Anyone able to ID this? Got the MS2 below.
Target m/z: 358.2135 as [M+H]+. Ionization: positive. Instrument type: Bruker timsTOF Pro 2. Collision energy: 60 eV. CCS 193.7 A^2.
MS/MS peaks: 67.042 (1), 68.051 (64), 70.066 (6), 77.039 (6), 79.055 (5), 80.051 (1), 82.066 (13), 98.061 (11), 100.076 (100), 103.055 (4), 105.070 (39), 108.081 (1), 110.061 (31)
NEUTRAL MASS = 357.2052
PRECURSOR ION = C20H28N3O3+
FRAGMENTS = 110.061 C6H8NO+; 105.070 C8H9+; 100.076 C5H10NO+; 82.066 C5H8N+; 68.051 C4H6N+
DIAGNOSTIC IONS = 77.039 = phenyl, 70.066 = pyrrolinium (proline/pyrrolidine immonium)
FORMULA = C20H27N3O3
RDBE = 9
GROUPS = amide; tertiary amine; benzene ring; pyrrolidine
SMILES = C1C(OCc2c(C)noc2C)CCN1CC(=O)NCc1cccc(C)c1
